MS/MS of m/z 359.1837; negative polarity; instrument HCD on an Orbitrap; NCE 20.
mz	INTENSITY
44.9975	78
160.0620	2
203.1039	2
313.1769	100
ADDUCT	[M+HCOO]-
NEUTRAL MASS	314.1855
FORMULA	C16H22N6O
PRECURSOR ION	C17H23N6O3-
FRAGMENTS	313.1769 C16H21N6O-
GROUPS	amide; pyrazole
SMILES	C1CCCC(C(=O)NCCNc2ccc(-n3cccn3)nn2)C1
NAME	N-(2-((6-(1H-pyrazol-1-yl)pyridazin-3-yl)amino)ethyl)cyclohexanecarboxamide
